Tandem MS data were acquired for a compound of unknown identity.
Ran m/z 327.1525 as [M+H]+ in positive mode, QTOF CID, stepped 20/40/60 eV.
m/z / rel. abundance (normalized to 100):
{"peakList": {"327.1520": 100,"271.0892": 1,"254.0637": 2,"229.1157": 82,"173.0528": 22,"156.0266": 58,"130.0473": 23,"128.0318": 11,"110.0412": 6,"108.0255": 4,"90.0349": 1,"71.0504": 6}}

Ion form [M+H]+; neutral M computed as 327.1525 - 1.0073 = 326.1452.
43 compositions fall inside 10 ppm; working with C16H20F2N2O3 (+3.1 ppm; RDBE 7).
Fragment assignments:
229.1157 C11H15F2N2O+, loss of C5H6O2
173.0528 C7H7F2N2O+, loss of C9H14O2
156.0266 C7H4F2NO+, loss of C9H17NO2
130.0473 C6H6F2N+, loss of C10H15NO3
128.0318 C6H4F2N+, loss of C10H17NO3
71.0504 C4H7O+, loss of C12H14F2N2O2
Correct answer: CC(C)CNC(=O)c1cc(F)c(NC(=O)C2CCCO2)c(F)c1 with formula C16H20F2N2O3
